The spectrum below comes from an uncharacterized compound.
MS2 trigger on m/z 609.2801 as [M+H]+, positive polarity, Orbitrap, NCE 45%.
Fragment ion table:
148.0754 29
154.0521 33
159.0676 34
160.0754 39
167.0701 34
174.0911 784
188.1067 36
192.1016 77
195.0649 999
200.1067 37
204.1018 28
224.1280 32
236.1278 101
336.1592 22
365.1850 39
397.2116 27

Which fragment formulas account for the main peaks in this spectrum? 236.1278 C13H18NO3+, 195.0649 C10H11O4+, 174.0911 C11H12NO+. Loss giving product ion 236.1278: C20H23NO6. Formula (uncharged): C33H40N2O9. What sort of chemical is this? Yohimbine alkaloids. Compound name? reserpine. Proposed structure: COC(=O)C1C2CC3c4[nH]c5cc(OC)ccc5c4CCN3CC2CC(OC(=O)c2cc(OC)c(OC)c(OC)c2)C1OC. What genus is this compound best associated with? Rauvolfia.
